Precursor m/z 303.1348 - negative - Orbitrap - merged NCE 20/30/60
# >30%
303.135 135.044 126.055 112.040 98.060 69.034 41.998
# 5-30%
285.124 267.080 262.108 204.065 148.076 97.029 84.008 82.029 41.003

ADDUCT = [M-H]-
FORMULA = C16H20N2O4
SMILES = Cc1noc(C)c1CC(=O)NCC1(O)CCCc2occc21
